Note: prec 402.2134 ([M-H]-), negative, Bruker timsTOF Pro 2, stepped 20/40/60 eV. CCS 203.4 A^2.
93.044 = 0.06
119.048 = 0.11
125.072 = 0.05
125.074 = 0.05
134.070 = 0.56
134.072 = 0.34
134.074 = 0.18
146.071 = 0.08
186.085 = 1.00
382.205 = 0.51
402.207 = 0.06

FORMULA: C18H28F3N5O2
FRAGMENTS: 382.205 C18H26F2N5O2-; 186.085 C8H10F2N3-; 146.071 C8H8N3-; 134.072 C7H8N3-; 93.044 C5H5N2-
SMILES: Cc1nn(C)c(C)c1C(NC(=O)NC1CCN(C(=O)C(C)C)CC1)C(F)(F)F
